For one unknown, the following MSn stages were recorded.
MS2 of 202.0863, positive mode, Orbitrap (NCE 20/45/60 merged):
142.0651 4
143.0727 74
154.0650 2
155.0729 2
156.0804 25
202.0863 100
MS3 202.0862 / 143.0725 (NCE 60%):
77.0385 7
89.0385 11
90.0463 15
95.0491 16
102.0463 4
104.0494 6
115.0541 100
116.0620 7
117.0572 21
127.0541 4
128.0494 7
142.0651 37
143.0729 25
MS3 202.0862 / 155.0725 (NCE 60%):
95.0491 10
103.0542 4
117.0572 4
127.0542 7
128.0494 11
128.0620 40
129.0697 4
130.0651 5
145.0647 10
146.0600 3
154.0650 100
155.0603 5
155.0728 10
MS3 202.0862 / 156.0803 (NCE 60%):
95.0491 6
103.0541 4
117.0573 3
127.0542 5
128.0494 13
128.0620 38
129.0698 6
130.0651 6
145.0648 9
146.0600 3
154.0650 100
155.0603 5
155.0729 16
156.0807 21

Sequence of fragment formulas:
C12H12NO2+, minus C2H3O2 gives C10H9N+
C12H12NO2+, minus CH3O2 gives C11H9N+
C12H12NO2+, minus CH2O2 gives C11H10N+
What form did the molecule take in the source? [M+H]+
Neutral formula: C12H11NO2
Known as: 4-quinolinepropanoic acid
Structure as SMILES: O=C(O)CCc1ccnc2ccccc12
